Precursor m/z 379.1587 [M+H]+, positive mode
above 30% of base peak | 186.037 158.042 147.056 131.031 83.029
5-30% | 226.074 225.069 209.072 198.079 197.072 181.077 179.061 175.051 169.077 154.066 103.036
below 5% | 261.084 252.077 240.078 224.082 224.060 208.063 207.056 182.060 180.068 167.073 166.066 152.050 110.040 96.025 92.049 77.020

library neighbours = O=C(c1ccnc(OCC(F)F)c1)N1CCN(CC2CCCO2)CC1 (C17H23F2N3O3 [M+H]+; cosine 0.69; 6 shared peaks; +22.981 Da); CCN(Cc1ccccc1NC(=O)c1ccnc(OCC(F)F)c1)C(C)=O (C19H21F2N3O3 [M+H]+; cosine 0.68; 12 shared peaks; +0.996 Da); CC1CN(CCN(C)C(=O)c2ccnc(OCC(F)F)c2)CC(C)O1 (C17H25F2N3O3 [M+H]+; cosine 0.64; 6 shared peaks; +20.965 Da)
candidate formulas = C21H28ClO2P (-0.3 ppm), C17H27FO6S (+0.5 ppm), C18H20F2N4O3 (+2.8 ppm), C10H28ClN6O5P (-8.7 ppm); 109 CHNOPSFCl formulas within 10 ppm
formula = C18H20F2N4O3
groups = amide, tertiary amine, benzene ring, pyridine
name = N-{5-carbamoyl-2-[(dimethylamino)methyl]phenyl}-2-(2,2-difluoroethoxy)pyridine-4-carboxamide
smiles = CN(C)Cc1ccc(C(N)=O)cc1NC(=O)c1ccnc(OCC(F)F)c1
instrument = Bruker timsTOF Pro 2
collision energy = 60 eV
ccs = 198.1
